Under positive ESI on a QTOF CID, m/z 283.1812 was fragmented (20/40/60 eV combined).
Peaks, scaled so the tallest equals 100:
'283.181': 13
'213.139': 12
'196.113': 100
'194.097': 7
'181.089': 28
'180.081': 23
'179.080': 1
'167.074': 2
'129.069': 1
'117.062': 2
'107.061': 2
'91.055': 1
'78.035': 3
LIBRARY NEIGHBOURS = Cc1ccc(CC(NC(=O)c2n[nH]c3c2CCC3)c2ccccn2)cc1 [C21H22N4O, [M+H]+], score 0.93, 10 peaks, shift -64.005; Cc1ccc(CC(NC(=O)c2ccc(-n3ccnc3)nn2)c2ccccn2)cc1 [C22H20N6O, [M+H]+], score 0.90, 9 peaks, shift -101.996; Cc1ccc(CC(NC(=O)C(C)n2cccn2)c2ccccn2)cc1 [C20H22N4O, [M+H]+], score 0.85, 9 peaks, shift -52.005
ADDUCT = [M+H]+
CANDIDATE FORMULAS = C18H22N2O (+2.5 ppm), C13H28FO3P (-7.4 ppm), C14H28ClFO2 (-8.0 ppm); 14 CHNOPSFCl formulas within 10 ppm
FORMULA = C18H22N2O
SMILES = CCCC(=O)NC(Cc1ccc(C)cc1)c1ccccn1
